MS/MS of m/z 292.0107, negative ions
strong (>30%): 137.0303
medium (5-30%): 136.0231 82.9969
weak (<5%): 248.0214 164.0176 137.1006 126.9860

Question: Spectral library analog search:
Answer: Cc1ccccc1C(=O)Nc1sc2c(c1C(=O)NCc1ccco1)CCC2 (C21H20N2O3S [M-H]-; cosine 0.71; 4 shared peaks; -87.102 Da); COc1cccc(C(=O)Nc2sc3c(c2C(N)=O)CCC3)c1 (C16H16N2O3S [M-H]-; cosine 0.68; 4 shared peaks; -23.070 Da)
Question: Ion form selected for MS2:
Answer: [M-H]-
Question: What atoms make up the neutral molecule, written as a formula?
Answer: C13H11NO3S2
Question: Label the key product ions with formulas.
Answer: 137.0303 C7H7NS-; 136.0231 C7H6NS-; 82.9969 C4H3S-
Question: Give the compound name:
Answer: 2-(thiophene-3-amido)-4H,5H,6H-cyclopenta[b]thiophene-3-carboxylic acid
Question: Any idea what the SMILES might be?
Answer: c12sc(NC(=O)c3ccsc3)c(C(=O)O)c1CCC2
Question: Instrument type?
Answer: Bruker timsTOF Pro 2
Question: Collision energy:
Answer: 40 eV
Question: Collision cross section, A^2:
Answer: 163.0
